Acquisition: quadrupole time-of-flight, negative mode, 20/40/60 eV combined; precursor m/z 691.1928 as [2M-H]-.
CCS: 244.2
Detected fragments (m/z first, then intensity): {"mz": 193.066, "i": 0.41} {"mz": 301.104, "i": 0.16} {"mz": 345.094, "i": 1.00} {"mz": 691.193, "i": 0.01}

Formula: C14H19FN2O5S
Fragments: 193.066 C6H13N2O3S-
Smiles: Cc1c(F)cc(C(=O)O)cc1S(=O)(=O)NCC1CN(C)CCO1
